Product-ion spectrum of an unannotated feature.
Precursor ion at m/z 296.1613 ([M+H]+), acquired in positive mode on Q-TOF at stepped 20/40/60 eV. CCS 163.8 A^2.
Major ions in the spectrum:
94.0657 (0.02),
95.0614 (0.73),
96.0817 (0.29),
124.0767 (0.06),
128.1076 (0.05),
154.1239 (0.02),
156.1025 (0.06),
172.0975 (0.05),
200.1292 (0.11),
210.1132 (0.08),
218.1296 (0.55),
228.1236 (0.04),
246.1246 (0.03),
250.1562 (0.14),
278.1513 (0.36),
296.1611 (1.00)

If [M+H]+ is correct, the neutral compound is 296.1613 - 1.0073 = 295.1540 Da.
Candidate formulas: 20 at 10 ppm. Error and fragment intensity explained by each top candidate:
C14H21N3O4 +2.8 ppm, 99%
C12H23F2N3OS +3.5 ppm, 70%
C8H22N7O3P +6.3 ppm, 95%
C9H19F2N7O2 -9.5 ppm, 76%
The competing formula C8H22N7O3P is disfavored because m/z 154.1239, explained by C14H21N3O4 as C9H16NO+, is not a subformula ion of it.
Looks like C14H21N3O4 is the answer: fragments fit, +2.8 ppm, RDBE 6.
Fragment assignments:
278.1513 C14H20N3O3+, loss of water (H2O)
250.1562 C13H20N3O2+, loss of formic acid (or H2O + CO) (CH2O2)
218.1296 C12H16N3O+, loss of C2H6O3
210.1132 C11H16NO3+, loss of C3H6N2O
200.1292 C10H18NO3+, loss of C4H4N2O
96.0817 C6H10N+, loss of C8H12N2O4
95.0614 C5H7N2+, loss of C9H15NO4
Observed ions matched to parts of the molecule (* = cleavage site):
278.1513 *C(=O)C1(COC)CCCN(C(=O)C(C)n2cccn2)C1
250.1562 *C1(COC)CCCN(C(=O)C(C)n2cccn2)C1
218.1296 *CC1(*)CCCN(C(=O)C(C)n2cccn2)C1
210.1132 *C(=O)C1(COC)CCCN(C(=O)C(*)C)C1
Taken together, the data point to COCC1(C(=O)O)CCCN(C(=O)C(C)n2cccn2)C1 (C14H21N3O4).
Similar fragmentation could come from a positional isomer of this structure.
